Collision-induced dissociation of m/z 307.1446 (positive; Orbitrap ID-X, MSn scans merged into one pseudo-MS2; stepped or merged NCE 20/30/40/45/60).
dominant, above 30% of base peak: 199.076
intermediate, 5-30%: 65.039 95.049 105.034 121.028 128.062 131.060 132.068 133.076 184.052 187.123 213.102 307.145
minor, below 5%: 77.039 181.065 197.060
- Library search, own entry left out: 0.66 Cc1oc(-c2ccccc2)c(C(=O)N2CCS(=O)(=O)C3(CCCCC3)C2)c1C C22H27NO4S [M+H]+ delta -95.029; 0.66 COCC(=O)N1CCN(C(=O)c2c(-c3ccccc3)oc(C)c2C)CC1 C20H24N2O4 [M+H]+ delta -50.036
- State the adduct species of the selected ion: [M+H]+
- What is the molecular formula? C19H18N2O2
- Which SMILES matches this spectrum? Nc1ccccc1NC1=C2C(=O)c3ccccc3OC2CCC1
